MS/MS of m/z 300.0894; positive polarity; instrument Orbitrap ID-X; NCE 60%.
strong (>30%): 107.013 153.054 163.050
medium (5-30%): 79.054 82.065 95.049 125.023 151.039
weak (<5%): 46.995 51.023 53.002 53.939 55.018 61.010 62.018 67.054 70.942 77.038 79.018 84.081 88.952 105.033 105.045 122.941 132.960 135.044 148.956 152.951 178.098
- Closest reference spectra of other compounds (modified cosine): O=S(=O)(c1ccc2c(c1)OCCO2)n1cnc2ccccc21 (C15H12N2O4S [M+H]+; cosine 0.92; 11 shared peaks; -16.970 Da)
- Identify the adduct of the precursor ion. [M+H]+
- Which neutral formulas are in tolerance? C15H14N3O2P (-0.8 ppm), C13H17NO5S (-2.1 ppm), C9H13F4N5S (-2.2 ppm); 16 CHNOPSFCl formulas within 5 ppm
- Neutral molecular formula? C13H17NO5S
- Tentative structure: CC1(O)CCN(S(=O)(=O)c2ccc3c(c2)OCCO3)C1
